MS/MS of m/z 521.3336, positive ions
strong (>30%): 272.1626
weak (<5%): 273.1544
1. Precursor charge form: [2M+Na]+
2. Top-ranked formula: C15H23NO2
3. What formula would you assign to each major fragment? 272.1626 C15H23NNaO2+
4. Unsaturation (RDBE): 5
5. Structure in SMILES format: CCCC(C(=O)N(CC)CCO)c1ccccc1
6. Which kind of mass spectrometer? Bruker timsTOF Pro 2
7. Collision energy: 20/40/60 eV combined
8. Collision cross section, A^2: 229.0
